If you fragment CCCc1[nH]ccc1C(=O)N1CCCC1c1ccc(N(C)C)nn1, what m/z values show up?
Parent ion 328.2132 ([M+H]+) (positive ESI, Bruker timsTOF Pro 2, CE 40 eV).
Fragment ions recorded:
mz <- c(108.082, 124.088, 133.078, 136.076, 161.095, 164.119, 176.119, 193.146)
intensity <- c(7, 25, 8, 95, 8, 32, 100, 57)
CCS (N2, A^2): 182.2
